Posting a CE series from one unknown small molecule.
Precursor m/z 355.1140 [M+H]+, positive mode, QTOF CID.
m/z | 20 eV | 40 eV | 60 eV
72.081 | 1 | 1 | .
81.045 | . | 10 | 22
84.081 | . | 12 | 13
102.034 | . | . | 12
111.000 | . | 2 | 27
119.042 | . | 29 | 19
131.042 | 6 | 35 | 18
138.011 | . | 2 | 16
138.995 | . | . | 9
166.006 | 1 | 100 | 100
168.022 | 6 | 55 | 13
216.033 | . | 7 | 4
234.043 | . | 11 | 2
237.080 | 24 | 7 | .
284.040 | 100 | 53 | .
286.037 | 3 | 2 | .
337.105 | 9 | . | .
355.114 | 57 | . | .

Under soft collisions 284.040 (C12H9ClF2N3O+) leads; under hard collisions 166.006 (C8H5ClNO+) leads.
Formula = C16H17ClF2N4O
Smiles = O=C(c1cc(Cl)ccc1NCc1nccn1C(F)F)N1CCCC1
